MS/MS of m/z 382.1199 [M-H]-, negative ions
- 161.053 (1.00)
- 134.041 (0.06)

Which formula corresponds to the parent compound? C20H18FN3O4. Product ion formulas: 161.053 C9H6FN2-. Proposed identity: N'-(8-fluoroquinolin-3-yl)-N-[(2R)-1-hydroxy-3-(4-hydroxyphenyl)propan-2-yl]ethanediamide. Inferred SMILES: OCC(Cc1ccc(O)cc1)NC(=O)C(=O)Nc1cnc2c(F)cccc2c1. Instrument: Bruker timsTOF Pro 2. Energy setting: 40 eV. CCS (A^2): 192.7.
